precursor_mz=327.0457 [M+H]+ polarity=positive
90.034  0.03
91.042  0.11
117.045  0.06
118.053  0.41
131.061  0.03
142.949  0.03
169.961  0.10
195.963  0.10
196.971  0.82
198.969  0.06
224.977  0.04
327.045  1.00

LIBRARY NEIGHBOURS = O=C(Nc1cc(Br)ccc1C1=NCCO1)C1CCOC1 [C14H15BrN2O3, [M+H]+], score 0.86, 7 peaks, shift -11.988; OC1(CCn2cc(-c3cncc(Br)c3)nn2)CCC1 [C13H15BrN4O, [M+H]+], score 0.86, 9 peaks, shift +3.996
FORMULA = C12H15BrN4O2
FRAGMENTS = 224.977 C7H6BrN4+
GROUPS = alcohol; pyridine; aryl bromide
SMILES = CC(CO)(CO)Cn1cc(-c2cncc(Br)c2)nn1
INSTRUMENT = Bruker timsTOF Pro 2
COLLISION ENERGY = stepped 20/40/60 eV
CCS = 173.3
